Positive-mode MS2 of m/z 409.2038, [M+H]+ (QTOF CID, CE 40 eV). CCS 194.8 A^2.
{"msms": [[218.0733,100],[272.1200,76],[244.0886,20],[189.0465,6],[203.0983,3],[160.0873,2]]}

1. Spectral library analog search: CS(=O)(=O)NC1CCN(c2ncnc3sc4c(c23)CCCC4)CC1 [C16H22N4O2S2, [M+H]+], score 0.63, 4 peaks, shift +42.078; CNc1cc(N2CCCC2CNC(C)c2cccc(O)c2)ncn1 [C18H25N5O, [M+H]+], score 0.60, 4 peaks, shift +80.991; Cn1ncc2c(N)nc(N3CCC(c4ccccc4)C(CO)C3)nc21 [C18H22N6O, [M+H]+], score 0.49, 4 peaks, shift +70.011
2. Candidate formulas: C15H27ClF2N8O (+0.2 ppm), C23H25FN4O2 (+0.9 ppm), C16H22F2N10O (+4.7 ppm), C21H35Cl2FO2 (-8.1 ppm), C19H36O5S2 (-9.5 ppm); 105 CHNOPSFCl formulas within 10 ppm
3. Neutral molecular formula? C23H25FN4O2
4. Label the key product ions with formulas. 272.1200 C15H15FN3O+, 244.0886 C13H11FN3O+, 218.0733 C11H9FN3O+
5. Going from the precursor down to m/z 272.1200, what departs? C8H11NO
6. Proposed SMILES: Fc1ccc(Oc2ccnc(N3CCC(NCCOc4ccccc4)CC3)n2)cc1
